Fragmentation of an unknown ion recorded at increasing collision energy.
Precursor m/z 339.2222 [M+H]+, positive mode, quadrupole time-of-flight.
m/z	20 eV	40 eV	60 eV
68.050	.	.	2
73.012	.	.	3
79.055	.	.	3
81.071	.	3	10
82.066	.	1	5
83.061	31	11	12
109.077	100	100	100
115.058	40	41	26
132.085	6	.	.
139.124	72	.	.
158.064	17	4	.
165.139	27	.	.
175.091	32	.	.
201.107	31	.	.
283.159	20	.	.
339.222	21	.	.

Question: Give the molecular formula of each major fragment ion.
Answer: 283.159 C13H23N4OS+; 201.107 C9H17N2OS+; 175.091 C7H15N2OS+; 165.139 C10H17N2+; 158.064 C7H12NOS+; 139.124 C8H15N2+; 115.058 C6H11S+; 109.077 C6H9N2+
Question: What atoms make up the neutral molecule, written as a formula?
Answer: C17H30N4OS
Question: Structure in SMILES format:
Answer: C(=O)(NCC1(C)CCCS1)NC(C)c1cn(C(C)(C)C)nc1C
